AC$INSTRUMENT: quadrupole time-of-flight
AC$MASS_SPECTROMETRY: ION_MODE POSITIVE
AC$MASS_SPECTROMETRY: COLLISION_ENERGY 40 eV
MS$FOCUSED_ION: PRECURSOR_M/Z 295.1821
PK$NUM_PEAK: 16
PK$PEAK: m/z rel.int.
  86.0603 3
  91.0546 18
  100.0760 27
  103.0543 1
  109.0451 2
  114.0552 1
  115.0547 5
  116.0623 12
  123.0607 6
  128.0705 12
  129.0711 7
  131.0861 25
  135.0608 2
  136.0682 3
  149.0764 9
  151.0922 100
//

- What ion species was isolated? [M+H]+
- Give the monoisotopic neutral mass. 294.1744
- Precursor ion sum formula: C16H24FN2O2+
- Identify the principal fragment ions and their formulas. 151.0922 C10H12F+, 131.0861 C10H11+, 116.0623 C9H8+, 100.0760 C5H10NO+, 91.0546 C7H7+
- What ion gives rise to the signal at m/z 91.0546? C7H7+
- Loss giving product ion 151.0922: C6H12N2O2
- Which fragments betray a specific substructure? 91.0546 = benzyl/tropylium
- Give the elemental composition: C16H23FN2O2
- What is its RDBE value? 6
- Detected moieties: amide, benzene ring, aryl fluoride
- Canonical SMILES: CNC(=O)CCCC(=O)NC(C)c1cc(C)c(F)c(C)c1
